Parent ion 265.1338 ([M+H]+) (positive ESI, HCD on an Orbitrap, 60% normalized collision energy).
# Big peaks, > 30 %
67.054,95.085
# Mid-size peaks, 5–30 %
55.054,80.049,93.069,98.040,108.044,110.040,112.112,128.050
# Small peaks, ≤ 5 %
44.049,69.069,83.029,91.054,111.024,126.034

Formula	C14H17FN2O2
Smiles	OC1(CNc2nc3c(F)cccc3o2)CCCCC1
